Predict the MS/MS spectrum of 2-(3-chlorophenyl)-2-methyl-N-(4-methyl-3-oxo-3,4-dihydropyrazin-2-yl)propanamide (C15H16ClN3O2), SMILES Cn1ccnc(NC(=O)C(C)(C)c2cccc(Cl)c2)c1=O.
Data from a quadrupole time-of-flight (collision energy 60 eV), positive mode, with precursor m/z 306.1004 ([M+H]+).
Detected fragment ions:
89.0387  0.10
98.0713  0.04
98.9997  0.04
125.0156  1.00
126.0663  0.06
153.0468  0.03
CCS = 171.6
